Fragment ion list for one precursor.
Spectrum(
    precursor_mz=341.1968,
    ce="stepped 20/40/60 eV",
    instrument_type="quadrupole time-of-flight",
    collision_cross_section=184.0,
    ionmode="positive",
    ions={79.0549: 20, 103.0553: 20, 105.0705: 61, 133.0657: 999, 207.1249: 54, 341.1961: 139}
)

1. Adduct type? [M+H]+
2. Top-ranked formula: C19H24N4O2
3. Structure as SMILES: COC1CC(c2nc(C3CC3)n[nH]2)N(Cc2ccc3c(c2)CCO3)C1
